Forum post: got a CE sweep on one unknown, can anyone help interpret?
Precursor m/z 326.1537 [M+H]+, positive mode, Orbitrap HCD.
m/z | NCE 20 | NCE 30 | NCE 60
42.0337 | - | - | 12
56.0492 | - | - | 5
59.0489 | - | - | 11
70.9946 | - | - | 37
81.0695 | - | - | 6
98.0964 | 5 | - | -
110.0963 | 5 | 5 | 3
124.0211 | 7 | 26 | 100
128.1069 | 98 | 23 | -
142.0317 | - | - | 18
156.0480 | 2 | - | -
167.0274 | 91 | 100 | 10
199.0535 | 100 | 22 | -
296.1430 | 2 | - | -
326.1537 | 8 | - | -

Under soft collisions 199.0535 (C8H11N2O2S+) leads; under hard collisions 124.0211 (C6H6NS+) leads.
Top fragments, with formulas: 199.0535 C8H11N2O2S+; 167.0274 C7H7N2OS+; 142.0317 C6H8NOS+; 128.1069 C7H14NO+; 124.0211 C6H6NS+; 59.0489 C3H7O+; 42.0337 C2H4N+
Determine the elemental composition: C15H23N3O3S
Top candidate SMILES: COC(C)c1nc(CNC(=O)N2CCC3(CCO3)CC2)cs1
